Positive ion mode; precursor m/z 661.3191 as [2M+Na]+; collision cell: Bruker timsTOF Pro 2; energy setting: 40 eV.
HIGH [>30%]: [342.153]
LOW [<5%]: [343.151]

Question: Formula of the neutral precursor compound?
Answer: C15H21N5O3
Question: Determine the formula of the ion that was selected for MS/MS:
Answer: C30H42N10NaO6+
